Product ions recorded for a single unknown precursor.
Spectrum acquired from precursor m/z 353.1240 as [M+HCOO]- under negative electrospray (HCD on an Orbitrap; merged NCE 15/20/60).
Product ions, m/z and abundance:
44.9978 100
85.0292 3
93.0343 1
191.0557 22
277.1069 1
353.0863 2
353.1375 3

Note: [M+HCOO]- assumed; M = 353.1240 - 44.9982 = 308.1258 Da.
Mass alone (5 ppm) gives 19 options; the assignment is C16H20O6, error -0.6 ppm, RDBE 7.
The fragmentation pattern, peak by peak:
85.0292 C4H5O2-, loss of C13H16O6
44.9978 CHO2-, loss of C16H20O6
Substructure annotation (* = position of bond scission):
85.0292 *C(=C)C(=O)OC
Identified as 12-Methoxyvernolepin (C16H20O6); SMILES: C=CC12COC(=O)C(=C)C1C(O)C(C(=C)C(=O)OC)C(O)C2
Identify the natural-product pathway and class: Terpenoids / Sesquiterpenoids / Elemane sesquiterpenoids
